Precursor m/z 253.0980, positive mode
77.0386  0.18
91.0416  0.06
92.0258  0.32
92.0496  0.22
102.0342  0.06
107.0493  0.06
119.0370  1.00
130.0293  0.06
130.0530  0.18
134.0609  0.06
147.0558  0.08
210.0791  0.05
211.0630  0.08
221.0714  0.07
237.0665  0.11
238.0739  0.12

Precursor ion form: [M+H]+. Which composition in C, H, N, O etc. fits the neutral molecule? C15H12N2O2. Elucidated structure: c1ccc(OC)c(Oc2ncnc3ccccc23)c1. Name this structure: 4-(2-methoxyphenoxy)quinazoline. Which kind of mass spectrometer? Bruker timsTOF Pro 2. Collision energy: 40 eV. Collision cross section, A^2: 155.3.
